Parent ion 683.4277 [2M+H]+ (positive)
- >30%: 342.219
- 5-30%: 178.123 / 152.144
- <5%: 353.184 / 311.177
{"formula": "C20H27N3O2", "smiles": "C(NC(=O)N1CCCC2(CC=CCC2)C1)c1ccc(C(=O)NC)cc1", "instrument": "Bruker timsTOF Pro 2", "collision_energy": "stepped 20/40/60 eV", "ccs": "257.8"}
